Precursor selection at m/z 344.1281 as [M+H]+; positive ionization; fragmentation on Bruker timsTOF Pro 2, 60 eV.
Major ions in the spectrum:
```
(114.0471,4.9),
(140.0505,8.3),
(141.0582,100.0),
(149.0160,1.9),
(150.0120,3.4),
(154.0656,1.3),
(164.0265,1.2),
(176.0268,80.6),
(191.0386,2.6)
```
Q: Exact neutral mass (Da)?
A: 343.1200
Q: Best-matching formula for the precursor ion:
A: C17H19ClN5O+
Q: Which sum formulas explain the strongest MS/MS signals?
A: 176.0268 C10H7ClN+; 141.0582 C10H7N+; 140.0505 C10H6N+
Q: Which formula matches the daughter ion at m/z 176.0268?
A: C10H7ClN+
Q: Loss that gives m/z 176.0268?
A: C7H12N4O
Q: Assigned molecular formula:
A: C17H18ClN5O
Q: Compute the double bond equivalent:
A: 11
Q: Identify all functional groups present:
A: alcohol; tertiary amine; benzene ring; pyridine; pyrrolidine; aryl chloride
Q: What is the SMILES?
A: OC1(Cn2ccnn2)CCN(Cc2ccc(Cl)c3cccnc23)C1
